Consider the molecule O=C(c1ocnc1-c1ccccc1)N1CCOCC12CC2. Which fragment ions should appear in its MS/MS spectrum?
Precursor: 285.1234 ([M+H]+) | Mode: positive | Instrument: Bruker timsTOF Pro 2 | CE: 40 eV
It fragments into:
216.0665 3 C12H10NO3+
172.0399 50 C10H6NO2+
144.0452 48 C9H6NO+
117.0341 45
116.0502 100 C8H6N+
89.0390 83
68.0501 3 C4H6N+
